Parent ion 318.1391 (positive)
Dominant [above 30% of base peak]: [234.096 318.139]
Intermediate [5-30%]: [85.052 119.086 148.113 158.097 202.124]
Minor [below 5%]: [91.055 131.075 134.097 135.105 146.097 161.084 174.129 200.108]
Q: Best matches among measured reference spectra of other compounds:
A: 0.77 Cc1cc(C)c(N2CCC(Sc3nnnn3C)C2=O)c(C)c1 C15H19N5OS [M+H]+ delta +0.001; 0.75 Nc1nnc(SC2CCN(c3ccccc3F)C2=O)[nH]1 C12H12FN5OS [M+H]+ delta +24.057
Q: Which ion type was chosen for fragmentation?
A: [M+H]+
Q: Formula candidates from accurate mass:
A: C10H22F2N3O4P (+0.7 ppm), C10H23NO10 (-1.2 ppm), C7H21ClFN9S (+1.6 ppm), C15H19N5OS (+2.5 ppm), C14H24ClN3OS (-3.3 ppm); 40 CHNOPSFCl formulas within 10 ppm
Q: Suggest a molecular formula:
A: C15H19N5OS
Q: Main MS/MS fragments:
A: 234.096 C13H16NOS+, 202.124 C13H16NO+, 158.097 C11H12N+, 148.113 C10H14N+, 146.097 C10H12N+, 119.086 C9H11+, 85.052 C2H5N4+
Q: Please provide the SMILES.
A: Cc1cc(C)c(N2CCC(Sc3nnc(N)[nH]3)C2=O)c(C)c1
Q: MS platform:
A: Bruker timsTOF Pro 2
Q: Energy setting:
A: 20/40/60 eV combined
Q: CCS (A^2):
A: 177.7
